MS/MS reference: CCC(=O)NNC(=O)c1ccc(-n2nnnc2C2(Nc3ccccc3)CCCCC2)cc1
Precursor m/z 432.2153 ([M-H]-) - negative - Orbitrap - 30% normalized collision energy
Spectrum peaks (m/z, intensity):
strong (>30%): 117.0450 [C7H5N2-] 230.0798 231.0877
medium (5-30%): 113.0348 [C4H5N2O2-] 158.0352 [C8H4N3O-] 160.0503 174.0536 175.0615 [C8H7N4O-] 197.1068 290.1654 311.1504 312.1585
weak (<5%): 282.1245 432.2146
